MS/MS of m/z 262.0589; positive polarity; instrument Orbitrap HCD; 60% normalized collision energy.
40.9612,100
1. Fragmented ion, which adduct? [M+Na]+
2. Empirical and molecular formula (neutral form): C13H9N3O2
